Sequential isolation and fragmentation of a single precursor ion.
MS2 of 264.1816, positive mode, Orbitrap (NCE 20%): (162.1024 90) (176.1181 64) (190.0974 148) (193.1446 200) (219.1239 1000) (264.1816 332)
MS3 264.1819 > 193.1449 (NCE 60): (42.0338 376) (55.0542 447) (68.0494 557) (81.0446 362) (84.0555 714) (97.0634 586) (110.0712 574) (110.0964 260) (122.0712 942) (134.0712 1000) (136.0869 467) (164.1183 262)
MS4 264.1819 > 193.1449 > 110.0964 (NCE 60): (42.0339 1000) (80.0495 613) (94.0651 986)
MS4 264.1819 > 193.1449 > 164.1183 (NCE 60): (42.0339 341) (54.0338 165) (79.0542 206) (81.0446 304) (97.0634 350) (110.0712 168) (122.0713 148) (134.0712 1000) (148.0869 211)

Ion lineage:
C13H22N5O+ -(C3H5NO)-> C10H17N4+ -(C3H5N3)-> C7H12N+
C13H22N5O+ -(C3H5NO)-> C10H17N4+ -(CH3N)-> C9H14N3+
1. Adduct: [M+H]+
2. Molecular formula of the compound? C13H21N5O
3. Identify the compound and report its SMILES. CCNC(=O)N1CC(c2n[nH]c(C)n2)C(C2CC2)C1
